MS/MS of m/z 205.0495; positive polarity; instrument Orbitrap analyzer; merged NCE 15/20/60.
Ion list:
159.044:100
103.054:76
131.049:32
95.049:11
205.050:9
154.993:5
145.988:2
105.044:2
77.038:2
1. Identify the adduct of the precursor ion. [M+H]+
2. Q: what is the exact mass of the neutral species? 204.0423
3. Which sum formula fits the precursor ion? C11H9O4+
4. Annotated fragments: 159.044 C10H7O2+; 131.049 C9H7O+; 103.054 C8H7+
5. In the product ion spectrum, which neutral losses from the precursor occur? CH2O2 (formic acid (or H2O + CO)) to 159.044
6. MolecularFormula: C11H8O4
7. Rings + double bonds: 8
8. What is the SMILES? O=C(O)Cc1cc2ccccc2c(=O)o1
